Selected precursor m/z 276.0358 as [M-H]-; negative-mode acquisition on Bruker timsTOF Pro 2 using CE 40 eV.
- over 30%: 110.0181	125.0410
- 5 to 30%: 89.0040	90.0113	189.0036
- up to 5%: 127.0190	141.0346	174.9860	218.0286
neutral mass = 277.0420
precursor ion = C10H11FNO5S-
formula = C10H12FNO5S
rdbe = 5
groups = carboxylic acid, methoxy, sulfonamide, benzene ring, aryl fluoride
smiles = c1cc(F)c(OC)cc1S(=O)(=O)N(C)CC(=O)O
